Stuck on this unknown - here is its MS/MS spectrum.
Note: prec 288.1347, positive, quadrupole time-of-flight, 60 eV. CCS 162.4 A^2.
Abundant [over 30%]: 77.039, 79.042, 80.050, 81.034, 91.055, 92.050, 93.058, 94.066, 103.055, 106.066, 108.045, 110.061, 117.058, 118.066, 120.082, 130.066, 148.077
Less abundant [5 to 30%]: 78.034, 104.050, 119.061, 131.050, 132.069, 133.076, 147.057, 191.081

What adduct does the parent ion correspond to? [M+H]+. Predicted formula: C15H17N3O3. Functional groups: urea; pyridine; furan. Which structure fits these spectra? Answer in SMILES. O=C(NCc1ccoc1)NC1CCOC1c1cccnc1.
